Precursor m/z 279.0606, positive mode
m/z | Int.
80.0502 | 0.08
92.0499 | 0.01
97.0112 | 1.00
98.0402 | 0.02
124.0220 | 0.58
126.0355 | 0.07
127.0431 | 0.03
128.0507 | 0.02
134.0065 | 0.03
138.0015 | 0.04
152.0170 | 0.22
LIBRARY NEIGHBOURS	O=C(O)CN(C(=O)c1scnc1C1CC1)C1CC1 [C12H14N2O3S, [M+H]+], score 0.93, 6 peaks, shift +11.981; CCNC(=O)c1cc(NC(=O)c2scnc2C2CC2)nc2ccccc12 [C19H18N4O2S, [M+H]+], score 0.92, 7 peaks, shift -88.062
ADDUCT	[M+H]+
NEUTRAL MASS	278.0525
FORMULA	C13H11FN2O2S
FRAGMENTS	152.0170 C7H6NOS+; 127.0431 C6H6FNO+; 126.0355 C6H5FNO+; 124.0220 C6H6NS+
SMILES	O=C(Nc1ccc(O)cc1F)c1scnc1C1CC1
INSTRUMENT	Bruker timsTOF Pro 2
COLLISION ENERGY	40 eV
CCS	166.0
